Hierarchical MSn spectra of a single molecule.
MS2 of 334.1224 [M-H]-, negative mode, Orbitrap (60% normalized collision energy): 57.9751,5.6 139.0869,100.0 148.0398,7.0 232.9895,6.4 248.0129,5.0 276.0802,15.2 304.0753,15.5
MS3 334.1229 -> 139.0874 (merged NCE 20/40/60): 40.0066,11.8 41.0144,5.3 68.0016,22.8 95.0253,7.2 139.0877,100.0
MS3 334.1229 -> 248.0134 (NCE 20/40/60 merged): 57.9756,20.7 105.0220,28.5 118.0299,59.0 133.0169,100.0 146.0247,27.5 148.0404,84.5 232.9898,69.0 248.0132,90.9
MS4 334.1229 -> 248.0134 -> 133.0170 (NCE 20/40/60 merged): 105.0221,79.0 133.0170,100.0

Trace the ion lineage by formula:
C16H20N3O3S- -(C6H14)-> C10H6N3O3S-
1. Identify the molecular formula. C16H21N3O3S
2. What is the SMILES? CCC(CC)C(=O)Nc1nnc(-c2ccc(OC)c(OC)c2)s1
3. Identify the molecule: N-[5-(3,4-dimethoxyphenyl)-1,3,4-thiadiazol-2-yl]-2-ethylbutanamide
